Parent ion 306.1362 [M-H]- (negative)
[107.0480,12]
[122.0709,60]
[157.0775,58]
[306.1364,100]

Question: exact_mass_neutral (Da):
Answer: 307.1433
Question: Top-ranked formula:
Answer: C17H17N5O
Question: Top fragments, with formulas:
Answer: 157.0775 C10H9N2-; 122.0709 C6H8N3-
Question: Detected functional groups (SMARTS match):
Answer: amide; benzene ring; pyrazole; pyrimidine
Question: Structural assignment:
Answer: c1(CC)ncc(NC(=O)c2cnn(-c3ccccc3C)c2)cn1
Question: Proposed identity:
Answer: N-(2-ethylpyrimidin-5-yl)-1-(2-methylphenyl)-1H-pyrazole-4-carboxamide
Question: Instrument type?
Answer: Bruker timsTOF Pro 2
Question: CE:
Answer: stepped 20/40/60 eV
Question: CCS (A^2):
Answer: 189.3
